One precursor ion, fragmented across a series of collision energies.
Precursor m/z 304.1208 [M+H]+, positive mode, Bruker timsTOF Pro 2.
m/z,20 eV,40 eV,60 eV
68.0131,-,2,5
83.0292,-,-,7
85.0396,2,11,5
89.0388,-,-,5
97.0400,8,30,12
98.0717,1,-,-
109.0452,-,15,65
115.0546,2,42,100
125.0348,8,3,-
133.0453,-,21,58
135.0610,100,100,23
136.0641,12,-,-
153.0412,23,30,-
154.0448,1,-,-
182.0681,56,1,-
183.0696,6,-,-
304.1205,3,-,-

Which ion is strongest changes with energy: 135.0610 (C9H8F+) at the low end, 115.0546 (C9H7+) at the high end.
Fragments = 182.0681 C6H8N5O2+; 153.0412 C5H5N4O2+; 135.0610 C9H8F+; 133.0453 C9H6F+; 115.0546 C9H7+; 109.0452 C7H6F+
Formula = C14H14FN5O2
Smiles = NC(=O)Cn1cc(C(=O)N2CCC2c2ccccc2F)nn1
